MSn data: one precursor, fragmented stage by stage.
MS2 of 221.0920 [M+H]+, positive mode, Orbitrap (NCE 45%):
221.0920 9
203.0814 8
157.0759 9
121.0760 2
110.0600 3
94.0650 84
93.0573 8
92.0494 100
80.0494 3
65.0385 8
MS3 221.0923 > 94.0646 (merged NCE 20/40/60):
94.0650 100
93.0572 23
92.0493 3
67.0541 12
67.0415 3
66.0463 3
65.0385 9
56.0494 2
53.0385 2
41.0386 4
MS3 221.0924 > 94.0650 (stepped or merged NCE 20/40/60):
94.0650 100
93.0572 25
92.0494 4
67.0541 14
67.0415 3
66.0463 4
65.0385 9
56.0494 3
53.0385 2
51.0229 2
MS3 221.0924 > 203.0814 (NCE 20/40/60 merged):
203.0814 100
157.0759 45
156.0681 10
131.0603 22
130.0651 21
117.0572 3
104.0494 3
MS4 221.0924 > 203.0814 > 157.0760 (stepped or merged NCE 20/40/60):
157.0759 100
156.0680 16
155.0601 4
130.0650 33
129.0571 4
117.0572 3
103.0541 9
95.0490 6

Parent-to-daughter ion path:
C11H13N2O3+ -(C5H5NO3)-> C6H8N+
C11H13N2O3+ -(C5H5NO3)-> C6H8N+
C11H13N2O3+ -(H2O)-> C11H11N2O2+ -(CH2O2)-> C10H9N2+
Question: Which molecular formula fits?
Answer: C11H12N2O3
Question: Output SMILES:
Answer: O=C(O)C1CC(=O)N(Cc2cccnc2)C1
